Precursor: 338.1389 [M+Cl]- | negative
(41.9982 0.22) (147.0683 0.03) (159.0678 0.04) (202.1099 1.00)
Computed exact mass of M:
303.1695
Chemical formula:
C15H21N5O2
Which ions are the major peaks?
202.1099 C10H12N5-, 159.0678 C8H7N4-, 41.9982 CNO-
Annotated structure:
CC(C)(C)OC(=O)N1CCN(c2ncnc3cc[nH]c23)CC1
Instrument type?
Orbitrap ID-X
Collision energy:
NCE 60
